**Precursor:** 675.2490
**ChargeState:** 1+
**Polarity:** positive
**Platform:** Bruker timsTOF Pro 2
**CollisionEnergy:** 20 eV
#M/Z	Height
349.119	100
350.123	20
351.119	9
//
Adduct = [2M+Na]+
Formula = C15H22N2O4S
Fragments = 349.119 C15H22N2NaO4S+
